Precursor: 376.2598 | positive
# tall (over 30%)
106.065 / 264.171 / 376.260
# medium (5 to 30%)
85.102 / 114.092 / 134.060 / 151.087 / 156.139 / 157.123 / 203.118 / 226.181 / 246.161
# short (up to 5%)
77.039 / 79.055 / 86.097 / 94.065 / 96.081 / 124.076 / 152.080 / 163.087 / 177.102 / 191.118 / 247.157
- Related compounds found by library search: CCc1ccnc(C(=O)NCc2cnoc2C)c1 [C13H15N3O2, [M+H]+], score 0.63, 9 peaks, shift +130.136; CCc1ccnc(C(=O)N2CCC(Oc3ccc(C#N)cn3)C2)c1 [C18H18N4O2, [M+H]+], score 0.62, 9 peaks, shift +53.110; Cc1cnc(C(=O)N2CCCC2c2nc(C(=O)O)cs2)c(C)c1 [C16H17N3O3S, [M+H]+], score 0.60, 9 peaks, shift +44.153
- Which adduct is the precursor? [M+H]+
- Formula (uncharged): C21H33N3O3
- Functional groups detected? amide, pyridine, morpholine
- Annotated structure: CCCC(CC)C(=O)N1CCOC(C)(CNC(=O)c2ccc(C)c(C)n2)C1
- Which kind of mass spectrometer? Bruker timsTOF Pro 2
- Collision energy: stepped 20/40/60 eV
- Collision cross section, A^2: 194.8
